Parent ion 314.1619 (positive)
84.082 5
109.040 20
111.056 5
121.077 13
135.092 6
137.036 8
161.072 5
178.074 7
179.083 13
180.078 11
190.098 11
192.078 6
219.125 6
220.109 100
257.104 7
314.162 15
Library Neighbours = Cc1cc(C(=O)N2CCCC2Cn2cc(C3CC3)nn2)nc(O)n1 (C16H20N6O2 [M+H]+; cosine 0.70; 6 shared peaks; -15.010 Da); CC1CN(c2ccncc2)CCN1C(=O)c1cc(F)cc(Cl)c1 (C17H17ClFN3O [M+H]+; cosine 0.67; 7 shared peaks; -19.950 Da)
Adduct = [M+H]+
Formula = C16H19N5O2
Fragments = 220.109 C11H14N3O2+; 180.078 C8H10N3O2+; 179.083 C9H11N2O2+; 121.077 C7H9N2+; 109.040 C5H5N2O+
Rdbe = 10
Groups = amide; methoxy; pyridine; piperazine; pyrimidine
Smiles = COc1cc(C(=O)N2CCN(c3ccncc3)C(C)C2)ncn1
Instrument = Bruker timsTOF Pro 2
Collision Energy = 40 eV
Ccs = 178.4
